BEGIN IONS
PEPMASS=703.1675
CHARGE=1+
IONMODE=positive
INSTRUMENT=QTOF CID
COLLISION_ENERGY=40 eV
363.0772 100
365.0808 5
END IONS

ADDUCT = [2M+Na]+
FORMULA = C15H17FN2O4S
PRECURSOR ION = C30H34F2N4NaO8S2+
RDBE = 8
